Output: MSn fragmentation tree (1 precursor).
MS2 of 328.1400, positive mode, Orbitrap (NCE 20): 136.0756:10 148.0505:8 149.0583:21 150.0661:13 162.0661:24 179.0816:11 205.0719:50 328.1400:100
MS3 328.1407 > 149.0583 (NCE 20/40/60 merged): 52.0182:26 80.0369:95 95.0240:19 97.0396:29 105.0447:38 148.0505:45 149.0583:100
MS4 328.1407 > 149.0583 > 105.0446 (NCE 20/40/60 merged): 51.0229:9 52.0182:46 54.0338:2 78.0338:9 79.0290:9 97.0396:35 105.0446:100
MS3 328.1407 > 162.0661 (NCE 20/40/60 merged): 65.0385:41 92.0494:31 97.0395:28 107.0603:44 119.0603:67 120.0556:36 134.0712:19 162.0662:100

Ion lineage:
C16H18N5O3+ -(C9H11N2O2)-> C7H7N3O+ -(CH2NO)-> C6H5N2+
C16H18N5O3+ -(C8H10N2O2)-> C8H8N3O+
Which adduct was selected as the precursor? [M+H]+
Suggest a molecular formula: C16H17N5O3
Proposed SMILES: CC1(c2cnccn2)NC(=O)N(Cc2noc3c2CCCC3)C1=O
